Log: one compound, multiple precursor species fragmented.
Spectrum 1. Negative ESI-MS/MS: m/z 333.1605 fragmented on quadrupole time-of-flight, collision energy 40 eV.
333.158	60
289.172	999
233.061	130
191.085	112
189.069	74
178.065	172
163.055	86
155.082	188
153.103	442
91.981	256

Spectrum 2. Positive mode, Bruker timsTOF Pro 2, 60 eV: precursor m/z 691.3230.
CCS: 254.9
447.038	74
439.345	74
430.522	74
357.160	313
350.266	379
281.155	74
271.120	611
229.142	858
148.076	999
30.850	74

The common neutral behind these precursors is 334.1678 from 333.1605 as [M-H]-; 334.1669 from 691.3230 as [2M+Na]+.
Formula	C13H26N4O4S
Fragments	from the [2M+Na]+ precursor, 271.120 C9H20N4NaO2S+
Smiles	CCC(C(=O)O)N1CCN(S(=O)(=O)N2CCN(C)CC2)CC1
